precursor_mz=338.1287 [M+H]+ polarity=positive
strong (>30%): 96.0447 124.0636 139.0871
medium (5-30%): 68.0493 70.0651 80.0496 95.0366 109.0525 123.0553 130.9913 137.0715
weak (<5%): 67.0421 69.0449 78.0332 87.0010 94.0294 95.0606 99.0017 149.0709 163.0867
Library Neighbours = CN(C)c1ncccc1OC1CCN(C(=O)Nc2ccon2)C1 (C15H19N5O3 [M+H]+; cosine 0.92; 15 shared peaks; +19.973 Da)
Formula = C14H19N5O3S
Groups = sulfonamide; pyridine; pyrrolidine; imidazole
Smiles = CN(C)c1ncccc1OC1CCN(S(=O)(=O)c2c[nH]cn2)C1
Instrument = Bruker timsTOF Pro 2
Collision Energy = 60 eV
Ccs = 170.3
